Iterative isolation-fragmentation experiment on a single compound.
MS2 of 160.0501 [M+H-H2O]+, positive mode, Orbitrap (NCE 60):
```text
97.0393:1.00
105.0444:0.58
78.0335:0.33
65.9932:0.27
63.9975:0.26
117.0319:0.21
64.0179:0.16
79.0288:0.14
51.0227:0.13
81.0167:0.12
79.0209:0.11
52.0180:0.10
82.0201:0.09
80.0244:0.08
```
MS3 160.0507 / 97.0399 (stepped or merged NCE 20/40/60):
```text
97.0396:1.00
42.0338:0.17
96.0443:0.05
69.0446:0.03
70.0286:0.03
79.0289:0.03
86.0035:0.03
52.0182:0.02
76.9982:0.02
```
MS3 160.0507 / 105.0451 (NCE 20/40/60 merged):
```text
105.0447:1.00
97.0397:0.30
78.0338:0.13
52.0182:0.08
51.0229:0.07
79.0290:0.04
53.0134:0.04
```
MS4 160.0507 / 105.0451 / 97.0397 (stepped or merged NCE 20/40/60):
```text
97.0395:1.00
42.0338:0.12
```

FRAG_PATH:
C8H6N3O+, minus C2HNO gives C6H5N2+
Top-ranked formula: C8H7N3O2
Any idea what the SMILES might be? c1(C(=O)O)c(C)nn2cccnc12
